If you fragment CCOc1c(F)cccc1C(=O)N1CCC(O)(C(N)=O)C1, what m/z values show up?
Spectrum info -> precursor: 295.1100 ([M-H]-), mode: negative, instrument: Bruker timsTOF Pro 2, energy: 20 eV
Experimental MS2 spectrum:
tall (30-100%): [168.047 [C8H7FNO2-] / 204.047 [C11H7FNO2-] / 222.057 [C11H9FNO3-] / 250.090 [C13H13FNO3-] / 267.079 [C12H12FN2O4-] / 295.111 [C14H16FN2O4-]]
medium (5-30%): [150.037 [C8H5FNO-] / 249.068 [C12H10FN2O3-]]
Ion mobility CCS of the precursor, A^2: 165.9
